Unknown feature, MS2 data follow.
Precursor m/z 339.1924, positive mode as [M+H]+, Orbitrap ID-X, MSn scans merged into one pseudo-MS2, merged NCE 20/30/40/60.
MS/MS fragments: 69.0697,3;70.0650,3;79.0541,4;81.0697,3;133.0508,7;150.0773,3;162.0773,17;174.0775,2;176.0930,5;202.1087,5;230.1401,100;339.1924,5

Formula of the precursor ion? C18H23N6O+. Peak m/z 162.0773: C7H8N5+. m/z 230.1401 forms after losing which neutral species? C6H7NO. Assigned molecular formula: C18H22N6O. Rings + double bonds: 11. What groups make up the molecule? pyridine, piperidine, pyrazole, pyrimidine. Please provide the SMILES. Cc1cccnc1OCC1CCN(c2ncnc3c2cnn3C)CC1.
